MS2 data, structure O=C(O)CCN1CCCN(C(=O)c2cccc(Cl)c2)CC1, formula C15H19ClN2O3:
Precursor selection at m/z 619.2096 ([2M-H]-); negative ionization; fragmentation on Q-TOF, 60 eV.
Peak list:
111.000 = 7, 154.006 = 27, 201.103 = 59, 209.085 = 5, 235.065 = 6, 237.079 = 100, 309.101 = 94
CCS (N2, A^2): 239.5
